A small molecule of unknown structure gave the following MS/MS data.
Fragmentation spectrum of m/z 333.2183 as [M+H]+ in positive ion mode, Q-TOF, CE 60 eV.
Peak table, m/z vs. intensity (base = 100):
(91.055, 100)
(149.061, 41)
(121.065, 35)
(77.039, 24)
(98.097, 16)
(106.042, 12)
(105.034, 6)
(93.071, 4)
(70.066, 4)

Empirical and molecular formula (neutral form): C19H28N2O3
Any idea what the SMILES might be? COc1cc(C(=O)NC2CCN(CC3CCOC3)CC2)ccc1C
